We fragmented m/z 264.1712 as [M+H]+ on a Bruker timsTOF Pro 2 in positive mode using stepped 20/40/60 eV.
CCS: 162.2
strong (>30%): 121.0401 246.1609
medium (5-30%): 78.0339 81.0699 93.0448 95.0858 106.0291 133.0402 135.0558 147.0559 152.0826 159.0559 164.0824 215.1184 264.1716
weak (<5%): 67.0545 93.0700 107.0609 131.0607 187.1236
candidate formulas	C7H21N9S (-0.5 ppm), C14H21N3O2 (+2.1 ppm), C11H22FN3O3 (-2.3 ppm); 7 CHNOPSFCl formulas within 10 ppm
formula	C14H21N3O2
fragments	246.1609 C14H20N3O+, 215.1184 C13H15N2O+, 133.0402 C7H5N2O+, 121.0401 C6H5N2O+, 93.0448 C5H5N2+
name	2-{[(1-hydroxycyclohexyl)methyl]amino}-N-methylpyridine-3-carboxamide
smiles	CNC(=O)c1cccnc1NCC1(O)CCCCC1
